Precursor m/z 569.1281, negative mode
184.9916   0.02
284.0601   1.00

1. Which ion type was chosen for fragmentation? [2M-H]-
2. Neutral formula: C12H15NO5S
3. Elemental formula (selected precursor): C24H29N2O10S2-
4. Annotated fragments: 284.0601 C12H14NO5S-
5. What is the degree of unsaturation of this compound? 6
6. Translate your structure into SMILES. CCC1(O)CN(S(=O)(=O)c2ccc(C(=O)O)cc2)C1
7. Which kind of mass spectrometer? Bruker timsTOF Pro 2
8. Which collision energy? 20 eV
9. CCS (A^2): 220.3
